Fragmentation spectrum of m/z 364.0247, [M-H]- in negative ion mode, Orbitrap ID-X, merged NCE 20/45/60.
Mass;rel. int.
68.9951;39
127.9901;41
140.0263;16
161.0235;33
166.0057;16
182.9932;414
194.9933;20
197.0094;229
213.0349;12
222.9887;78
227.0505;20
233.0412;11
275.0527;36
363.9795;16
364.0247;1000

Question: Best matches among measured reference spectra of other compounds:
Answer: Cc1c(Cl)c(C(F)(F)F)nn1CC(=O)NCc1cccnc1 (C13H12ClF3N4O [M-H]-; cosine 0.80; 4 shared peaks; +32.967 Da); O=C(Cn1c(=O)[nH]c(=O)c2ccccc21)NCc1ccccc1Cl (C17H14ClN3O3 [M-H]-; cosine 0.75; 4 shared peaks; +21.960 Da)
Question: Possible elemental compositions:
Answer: C14H11N3O7S (+0.6 ppm), C10H14ClF2NO9 (-1.5 ppm), C17H16ClNO2S2 (+2.4 ppm), C14H12Cl2F3N3O (+2.8 ppm), C12H8ClF4N5O2 (+4.7 ppm); 72 CHNOPSFCl formulas within 5 ppm
Question: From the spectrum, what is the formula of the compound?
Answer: C14H12Cl2F3N3O
Question: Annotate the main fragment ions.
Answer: 222.9887 C7H3ClF3N2O-, 197.0094 C6H5ClF3N2-, 68.9951 CF3-
Question: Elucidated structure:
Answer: Cc1cccc(NC(=O)Cn2nc(C(F)(F)F)c(Cl)c2C)c1Cl
